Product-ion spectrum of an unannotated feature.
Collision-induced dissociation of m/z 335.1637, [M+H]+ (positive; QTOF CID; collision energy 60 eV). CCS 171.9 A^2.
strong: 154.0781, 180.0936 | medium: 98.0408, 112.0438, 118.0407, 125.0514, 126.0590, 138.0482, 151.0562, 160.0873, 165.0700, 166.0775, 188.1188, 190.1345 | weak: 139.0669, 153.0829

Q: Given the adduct [M+H]+, what is the neutral mass? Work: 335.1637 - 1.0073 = 334.1564 Da.
My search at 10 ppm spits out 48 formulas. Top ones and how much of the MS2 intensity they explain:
C12H20F2N6O3 -0.2 ppm, 93%
C15H19FN6O2 +3.2 ppm, 100%
C10H20ClFN10 +5.8 ppm, 95%
best_formula=C15H19FN6O2 ppm_error=+3.2 rdbe=9
Assign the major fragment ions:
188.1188 C11H14N3+, loss of C4H6FN3O2
180.0936 C9H11FN3+, loss of C6H9N3O2
166.0775 C8H9FN3+, loss of C7H11N3O2
160.0873 C9H10N3+, loss of C6H10FN3O2
154.0781 C7H9FN3+, loss of C8H11N3O2
138.0482 C6H5FN3+, loss of C9H15N3O2
126.0590 C6H7FN2+, loss of C9H13N4O2
125.0514 C6H6FN2+, loss of C9H14N4O2
112.0438 C5H5FN2+, loss of C10H15N4O2
Identified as CCc1ncnc(N2CCCC(n3cc(C(=O)OC)nn3)C2)c1F (molecular formula C15H19FN6O2).
A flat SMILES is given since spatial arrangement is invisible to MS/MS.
